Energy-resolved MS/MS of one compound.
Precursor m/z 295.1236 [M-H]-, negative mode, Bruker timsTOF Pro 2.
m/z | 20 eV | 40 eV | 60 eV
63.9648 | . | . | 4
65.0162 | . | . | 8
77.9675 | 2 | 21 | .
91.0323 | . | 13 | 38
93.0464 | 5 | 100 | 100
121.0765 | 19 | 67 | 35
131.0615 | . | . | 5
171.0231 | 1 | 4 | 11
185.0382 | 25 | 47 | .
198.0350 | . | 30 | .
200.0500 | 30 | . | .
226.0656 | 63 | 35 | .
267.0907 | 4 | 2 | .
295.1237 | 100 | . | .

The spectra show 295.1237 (C13H19N4O2S-) as the strongest signal at low energy, with 93.0464 (C5H5N2-) taking its place at high energy.
Fragments: 226.0656 C9H12N3O2S-, 200.0500 C7H10N3O2S-, 198.0350 C7H8N3O2S-, 185.0382 C7H9N2O2S-, 171.0231 C6H7N2O2S-, 121.0765 C7H9N2-, 93.0464 C5H5N2-
Formula: C13H20N4O2S
Smiles: NC1CC12CC(NS(=O)(=O)c1cnn(C3CCC3)c1)C2
